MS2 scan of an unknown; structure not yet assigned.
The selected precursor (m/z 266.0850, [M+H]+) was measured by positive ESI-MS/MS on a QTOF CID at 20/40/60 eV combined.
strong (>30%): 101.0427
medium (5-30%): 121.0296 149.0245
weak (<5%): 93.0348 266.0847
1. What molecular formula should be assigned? C13H15NO3S
2. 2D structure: O=C(O)c1cccc(C(=O)NCC2CCCS2)c1
